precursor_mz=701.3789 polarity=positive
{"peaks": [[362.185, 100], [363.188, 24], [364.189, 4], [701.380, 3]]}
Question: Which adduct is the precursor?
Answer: [2M+Na]+
Question: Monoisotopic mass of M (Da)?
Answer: 339.1947
Question: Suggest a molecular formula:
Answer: C20H25N3O2
Question: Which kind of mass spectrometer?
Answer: Bruker timsTOF Pro 2
Question: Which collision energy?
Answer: 20/40/60 eV combined
Question: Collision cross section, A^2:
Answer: 287.0
